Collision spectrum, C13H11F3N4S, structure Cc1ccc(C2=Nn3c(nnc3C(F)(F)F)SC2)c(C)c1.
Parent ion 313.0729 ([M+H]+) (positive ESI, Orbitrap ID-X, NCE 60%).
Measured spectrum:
mzs = np.array([44.9792, 105.0695, 117.0569, 130.0648, 132.0804, 138.0270, 144.0804, 181.9992])
intensities = np.array([5, 19, 43, 10, 100, 9, 18, 9])
annotation = ["CHS+", "C8H9+", "", "C9H8N+", "C9H10N+", "C3H3F3N3+", "C10H10N+", "C4H3F3N3S+"]
